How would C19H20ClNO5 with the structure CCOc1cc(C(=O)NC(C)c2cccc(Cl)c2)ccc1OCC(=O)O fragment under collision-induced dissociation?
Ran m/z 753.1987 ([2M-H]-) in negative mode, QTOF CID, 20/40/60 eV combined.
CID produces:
BIG PEAKS | 318.091,376.096
MID-SIZE PEAKS | 289.051,290.059
CCS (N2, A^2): 261.4
